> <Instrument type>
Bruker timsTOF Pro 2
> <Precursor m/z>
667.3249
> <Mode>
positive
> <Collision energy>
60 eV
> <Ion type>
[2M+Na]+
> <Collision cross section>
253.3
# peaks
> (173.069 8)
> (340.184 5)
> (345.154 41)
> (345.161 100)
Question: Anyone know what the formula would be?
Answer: C20H22N2O2
Question: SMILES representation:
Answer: O=C(CCc1ccccn1)NC1CC2(CCC2)Oc2ccccc21
